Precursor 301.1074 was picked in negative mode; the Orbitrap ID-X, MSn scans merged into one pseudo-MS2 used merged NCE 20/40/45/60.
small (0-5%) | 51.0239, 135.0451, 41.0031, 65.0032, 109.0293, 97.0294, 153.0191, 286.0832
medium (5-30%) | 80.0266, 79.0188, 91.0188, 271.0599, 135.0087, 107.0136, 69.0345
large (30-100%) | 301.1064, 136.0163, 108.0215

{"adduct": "[M-H]-", "formula": "C17H18O5", "class": "Phenylpropanoids and polyketides / Alpha-methyldeoxybenzoin flavonoids", "groups": "ketone; phenol; methoxy; benzene ring", "smiles": "c1(OC)cc(OC)cc(C(C)C(=O)c2ccc(O)cc2O)c1"}
